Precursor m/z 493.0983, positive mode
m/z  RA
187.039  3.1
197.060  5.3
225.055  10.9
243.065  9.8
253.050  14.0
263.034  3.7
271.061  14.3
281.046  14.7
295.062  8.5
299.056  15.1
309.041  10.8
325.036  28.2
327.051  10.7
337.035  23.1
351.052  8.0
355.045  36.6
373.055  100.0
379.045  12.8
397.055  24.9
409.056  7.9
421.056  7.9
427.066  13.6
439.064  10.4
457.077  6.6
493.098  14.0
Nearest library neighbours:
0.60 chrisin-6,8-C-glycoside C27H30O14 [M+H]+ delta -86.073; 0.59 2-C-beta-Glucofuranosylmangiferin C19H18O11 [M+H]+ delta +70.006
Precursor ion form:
[M+H]+
Formulas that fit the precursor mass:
C17H23ClFN6O4PS (-0.3 ppm), C22H20O13 (+1.3 ppm), C23H16N4O9 (-1.4 ppm), C16H21FN6O7S2 (+2.7 ppm), C16H21N4O12P (+3.4 ppm); 265 CHNOPSFCl formulas within 5 ppm
Deduce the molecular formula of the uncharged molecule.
C22H20O13
Deduce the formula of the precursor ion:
C22H21O13+
Inferred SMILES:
Cc1c(C(=O)O)c(O)cc2c1C(=O)c1c(O)c(C3OC(CO)C(O)C(O)C3O)c(O)c(O)c1C2=O
Which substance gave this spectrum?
Carminic acid
Which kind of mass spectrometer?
Orbitrap ID-X, MSn scans merged into one pseudo-MS2
Energy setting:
stepped or merged NCE 15/20/40/60
